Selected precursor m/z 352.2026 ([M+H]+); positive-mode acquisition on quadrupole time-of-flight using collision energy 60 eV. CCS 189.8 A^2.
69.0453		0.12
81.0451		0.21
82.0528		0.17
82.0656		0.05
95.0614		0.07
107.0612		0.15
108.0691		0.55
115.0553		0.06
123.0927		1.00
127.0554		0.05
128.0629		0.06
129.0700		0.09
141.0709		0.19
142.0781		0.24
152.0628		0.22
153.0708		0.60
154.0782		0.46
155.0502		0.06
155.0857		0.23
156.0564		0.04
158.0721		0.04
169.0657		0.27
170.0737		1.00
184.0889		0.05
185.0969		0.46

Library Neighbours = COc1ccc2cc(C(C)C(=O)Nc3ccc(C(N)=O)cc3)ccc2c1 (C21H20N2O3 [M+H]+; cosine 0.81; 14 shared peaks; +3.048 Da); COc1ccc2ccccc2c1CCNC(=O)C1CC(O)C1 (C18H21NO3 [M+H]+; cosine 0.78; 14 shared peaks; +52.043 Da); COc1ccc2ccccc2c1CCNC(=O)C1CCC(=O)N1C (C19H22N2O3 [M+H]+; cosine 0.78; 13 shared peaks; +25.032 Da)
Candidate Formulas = C21H25N3O2 (+1.8 ppm), C16H26ClN7 (+4.3 ppm), C26H25N (-9.6 ppm); 33 CHNOPSFCl formulas within 10 ppm
Formula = C21H25N3O2
Fragments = 153.0708 C12H9+; 123.0927 C7H11N2+; 108.0691 C6H8N2+
Smiles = COc1ccc2cc(C(C)C(=O)NC(c3ncc[nH]3)C(C)C)ccc2c1
